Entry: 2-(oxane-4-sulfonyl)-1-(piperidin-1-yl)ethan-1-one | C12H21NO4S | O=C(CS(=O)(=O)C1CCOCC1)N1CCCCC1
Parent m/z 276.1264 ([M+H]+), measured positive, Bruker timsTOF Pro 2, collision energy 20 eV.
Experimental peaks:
Peak m/z & Relative \\
85.0657 & 6 \\
110.0975 & 4 \\
112.0765 & 6 \\
127.1001 & 5 \\
128.1079 & 100 \\
174.0591 & 20 \\
192.0696 & 20 \\
276.1268 & 98 \\
CCS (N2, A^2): 160.3
